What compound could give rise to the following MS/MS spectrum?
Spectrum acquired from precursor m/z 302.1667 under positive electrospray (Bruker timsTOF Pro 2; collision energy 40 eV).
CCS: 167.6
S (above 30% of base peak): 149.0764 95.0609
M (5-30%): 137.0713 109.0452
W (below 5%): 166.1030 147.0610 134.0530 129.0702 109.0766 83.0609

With [M+H]+ as the ion type, we get M = 302.1667 - 1.0073 = 301.1594.
Filtering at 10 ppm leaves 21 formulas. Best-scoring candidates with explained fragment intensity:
C17H20FN3O +1.3 ppm, 100%
C14H21F2N3O2 -2.5 ppm, 96%
C14H24FN3OS -9.9 ppm, 96%
best_formula=C17H20FN3O ppm_error=+1.3 rdbe=9
Fragments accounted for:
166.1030 C10H13FN+, loss of C7H8N2O
149.0764 C10H10F+, loss of C7H11N3O
137.0713 C7H9N2O+, loss of C10H12FN
134.0530 C9H7F+, loss of C8H14N3O
129.0702 C10H9+, loss of C7H12FN3O
109.0452 C7H6F+, loss of C10H15N3O; fluorobenzyl
95.0609 C5H7N2+, loss of C12H14FNO
Explained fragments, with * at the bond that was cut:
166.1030 *N1CCCC1c1cccc(F)c1
149.0764 *CCCC(*)c1cccc(F)c1
137.0713 *C(=O)CCc1cnn(C)c1
134.0530 *CCC(*)c1cccc(F)c1
The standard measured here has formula C17H20FN3O and structure Cn1cc(CCC(=O)N2CCCC2c2cccc(F)c2)cn1.
